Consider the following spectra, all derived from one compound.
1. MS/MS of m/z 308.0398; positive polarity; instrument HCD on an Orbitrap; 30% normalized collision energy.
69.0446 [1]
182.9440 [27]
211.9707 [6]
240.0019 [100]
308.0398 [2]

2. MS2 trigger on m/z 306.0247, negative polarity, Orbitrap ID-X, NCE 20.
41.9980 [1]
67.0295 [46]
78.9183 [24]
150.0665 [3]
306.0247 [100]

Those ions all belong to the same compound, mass 307.0325 from 308.0398 as [M+H]+; 307.0320 from 306.0247 as [M-H]-.
What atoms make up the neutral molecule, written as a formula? C13H14BrN3O
What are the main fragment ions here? from the [M+H]+ precursor, 240.0019 C10H11BrNO+, 211.9707 C8H7BrNO+, 182.9440 C7H4BrO+
Assigned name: 3-bromo-N-[3-(1H-imidazol-1-yl)propyl]benzamide
Predicted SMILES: O=C(NCCCn1ccnc1)c1cccc(Br)c1
